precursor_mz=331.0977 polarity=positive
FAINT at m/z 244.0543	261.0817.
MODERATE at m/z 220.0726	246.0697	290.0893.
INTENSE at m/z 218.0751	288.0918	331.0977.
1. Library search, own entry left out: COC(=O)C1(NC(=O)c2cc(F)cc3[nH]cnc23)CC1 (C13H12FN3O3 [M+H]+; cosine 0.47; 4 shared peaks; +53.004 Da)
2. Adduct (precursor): [M+H]+
3. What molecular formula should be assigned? C14H14N6O2S
4. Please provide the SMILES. Cc1cc2c(N3CCCC3c3nc(C(N)=O)no3)ncnc2s1
5. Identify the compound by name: 5-(1-{6-methylthieno[2,3-d]pyrimidin-4-yl}pyrrolidin-2-yl)-1,2,4-oxadiazole-3-carboxamide
6. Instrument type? Bruker timsTOF Pro 2
7. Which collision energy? 20 eV
8. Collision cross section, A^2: 175.2
